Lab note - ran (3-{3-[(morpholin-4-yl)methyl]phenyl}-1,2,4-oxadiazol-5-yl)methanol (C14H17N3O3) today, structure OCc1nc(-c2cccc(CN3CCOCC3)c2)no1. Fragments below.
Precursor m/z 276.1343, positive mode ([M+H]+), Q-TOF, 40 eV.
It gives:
strong (>30%): 189.066 [C10H9N2O2+]
medium (5-30%): 116.050 [C8H6N+] 132.045 131.061 [C8H7N2+] 104.050 [C7H6N+] 89.039 [C7H5+]
weak (<5%): 90.047 [C7H6+] 130.053 [C8H6N2+]
